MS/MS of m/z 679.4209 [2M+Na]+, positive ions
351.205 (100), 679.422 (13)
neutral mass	328.2151
formula	C20H28N2O2
fragments	351.205 C20H28N2NaO2+
instrument	Bruker timsTOF Pro 2
collision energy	20 eV
ccs	270.7
